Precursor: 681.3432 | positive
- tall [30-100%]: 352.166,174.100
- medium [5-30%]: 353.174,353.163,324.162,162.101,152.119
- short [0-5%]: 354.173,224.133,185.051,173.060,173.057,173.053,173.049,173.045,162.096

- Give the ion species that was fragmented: [2M+Na]+
- State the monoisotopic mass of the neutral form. 329.1764
- Empirical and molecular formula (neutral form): C16H20FN7
- Assign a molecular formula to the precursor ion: C32H40F2N14Na+
- how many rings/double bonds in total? 10
- Best-matching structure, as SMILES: c1c(C)cnn1CC(C)NCc1nnnn1-c1cc(C)ccc1F
- Instrument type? Bruker timsTOF Pro 2
- Which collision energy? 40 eV
- Collision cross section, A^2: 261.5
